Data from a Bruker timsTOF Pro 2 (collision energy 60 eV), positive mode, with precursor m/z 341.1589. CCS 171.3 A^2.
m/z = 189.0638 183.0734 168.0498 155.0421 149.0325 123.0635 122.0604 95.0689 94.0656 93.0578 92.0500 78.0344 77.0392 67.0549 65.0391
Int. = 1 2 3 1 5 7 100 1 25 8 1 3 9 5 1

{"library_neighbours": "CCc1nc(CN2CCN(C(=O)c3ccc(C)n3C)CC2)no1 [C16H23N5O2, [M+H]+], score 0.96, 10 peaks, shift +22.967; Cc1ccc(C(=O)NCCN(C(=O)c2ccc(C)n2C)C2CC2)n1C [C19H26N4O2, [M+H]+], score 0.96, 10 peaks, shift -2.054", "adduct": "[M+H]+", "neutral_mass": "340.1511", "formula": "C16H19F3N4O", "fragments": "168.0498 C8H6F2N2+, 149.0325 C5H4F3N2+, 122.0604 C7H8NO+, 94.0656 C6H8N+, 78.0344 C5H4N+, 67.0549 C5H7+", "rdbe": "8", "groups": "amide, piperidine, imidazole, trifluoromethyl", "smiles": "Cc1ccn(C)c1C(=O)N1CCCC(c2ncc(C(F)(F)F)[nH]2)C1"}
